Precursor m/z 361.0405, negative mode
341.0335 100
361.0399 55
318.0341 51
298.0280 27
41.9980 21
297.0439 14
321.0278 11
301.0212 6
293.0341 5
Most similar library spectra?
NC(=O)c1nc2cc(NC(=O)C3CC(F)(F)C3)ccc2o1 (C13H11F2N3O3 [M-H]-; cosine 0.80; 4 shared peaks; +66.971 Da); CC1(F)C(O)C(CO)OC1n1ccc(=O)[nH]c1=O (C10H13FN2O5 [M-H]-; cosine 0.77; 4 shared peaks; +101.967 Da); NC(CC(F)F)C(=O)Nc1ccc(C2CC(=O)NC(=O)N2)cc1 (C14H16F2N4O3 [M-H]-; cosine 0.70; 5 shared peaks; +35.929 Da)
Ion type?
[M-H]-
What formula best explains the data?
C15H8F6N2O2
What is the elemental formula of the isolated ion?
C15H7F6N2O2-
Major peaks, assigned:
341.0335 C15H6F5N2O2-, 297.0439 C14H6F5N2-, 41.9980 CNO-
Compound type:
Phenylbenzimidazoles
Structure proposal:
O=c1[nH]c2cc(C(F)(F)F)ccc2n1-c1cc(C(F)(F)F)ccc1O
Instrument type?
Orbitrap ID-X
Energy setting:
NCE 45%
